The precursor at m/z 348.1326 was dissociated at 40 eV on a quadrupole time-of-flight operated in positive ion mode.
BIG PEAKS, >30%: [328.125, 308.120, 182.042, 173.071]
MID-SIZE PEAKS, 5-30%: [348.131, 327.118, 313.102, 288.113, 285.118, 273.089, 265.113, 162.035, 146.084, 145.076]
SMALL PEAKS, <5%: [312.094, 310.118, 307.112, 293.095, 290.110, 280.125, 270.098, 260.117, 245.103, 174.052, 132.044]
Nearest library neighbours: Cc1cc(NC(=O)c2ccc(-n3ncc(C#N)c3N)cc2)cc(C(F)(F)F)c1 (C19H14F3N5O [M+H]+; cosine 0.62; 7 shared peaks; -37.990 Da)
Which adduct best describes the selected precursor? [M+H]+
Formula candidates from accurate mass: C11H25NO9S (+0.9 ppm), C18H16F3N3O (+2.2 ppm), C21H15F2N3 (+5.5 ppm); 71 CHNOPSFCl formulas within 10 ppm
Provide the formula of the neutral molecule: C18H16F3N3O
Formula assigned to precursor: C18H17F3N3O+
Deduced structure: n1c(C)n(C)c2ccc(C(=O)Nc3ccc(C)c(C(F)(F)F)c3)cc12
